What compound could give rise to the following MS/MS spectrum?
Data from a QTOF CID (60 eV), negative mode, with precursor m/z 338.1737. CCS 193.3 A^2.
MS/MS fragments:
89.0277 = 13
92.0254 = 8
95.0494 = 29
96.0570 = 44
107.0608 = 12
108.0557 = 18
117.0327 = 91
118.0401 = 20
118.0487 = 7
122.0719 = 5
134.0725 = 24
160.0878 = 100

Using [M-H]-, the arithmetic 338.1737 + 1.0073 gives 339.1810 Da for M.
Accurate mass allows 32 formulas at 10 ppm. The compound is C17H21N7O (+0.6 ppm, 11 rings plus double bonds).
Subformula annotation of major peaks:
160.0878 C9H10N3-, loss of C8H10N4O
134.0725 C7H8N3-, loss of C10H12N4O
118.0401 C6H4N3-, loss of C11H16N4O
108.0557 C5H6N3-, loss of C12H14N4O
107.0608 C6H7N2-, loss of C11H13N5O
96.0570 C4H6N3-, loss of C13H14N4O
92.0254 C4H2N3-, loss of C13H18N4O
Each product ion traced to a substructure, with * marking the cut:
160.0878 *c1cnc2c(cnn2C(C)C)c1
134.0725 *C1CCc2nnc(C)n2C1
118.0401 *c1cnc2c(cnn2*)c1
Formula C17H21N7O - structure c1c(C(=O)NC2CCc3nnc(C)n3C2)cnc2c1cnn2C(C)C.
